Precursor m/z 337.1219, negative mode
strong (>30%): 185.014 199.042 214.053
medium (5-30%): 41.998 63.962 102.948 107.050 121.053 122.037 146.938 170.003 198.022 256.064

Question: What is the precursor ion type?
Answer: [M-H]-
Question: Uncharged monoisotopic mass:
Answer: 338.1300
Question: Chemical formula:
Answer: C16H22N2O4S
Question: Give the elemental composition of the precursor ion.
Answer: C16H21N2O4S-
Question: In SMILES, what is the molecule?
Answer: CCOc1ccc(S(=O)(=O)NCC(O)c2cccn2C)cc1C
Question: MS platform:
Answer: Orbitrap ID-X
Question: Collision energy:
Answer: NCE 45
